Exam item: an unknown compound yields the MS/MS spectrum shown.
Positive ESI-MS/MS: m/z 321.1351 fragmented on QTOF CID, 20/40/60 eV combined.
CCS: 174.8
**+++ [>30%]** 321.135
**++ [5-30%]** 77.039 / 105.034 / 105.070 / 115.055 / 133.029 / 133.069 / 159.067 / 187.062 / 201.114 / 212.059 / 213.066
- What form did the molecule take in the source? [M+H]+
- Neutral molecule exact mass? 320.1273
- Give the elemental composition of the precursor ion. C18H17N4O2+
- Fragmentation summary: 187.062 C9H7N4O+, 133.029 C8H5O2+, 115.055 C9H7+, 105.070 C8H9+, 77.039 C6H5+
- Suggest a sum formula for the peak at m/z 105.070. C8H9+
- Neutral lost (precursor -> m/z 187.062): C9H10O
- Do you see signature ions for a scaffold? 105.034 = benzoyl; 77.039 = phenyl
- What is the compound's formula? C18H16N4O2
- Note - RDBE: 13
- Present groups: amide; benzene ring; pyridine; pyrazole
- Structure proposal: O=C(Nc1cnccc1-n1cccn1)c1ccccc1OC1CC1
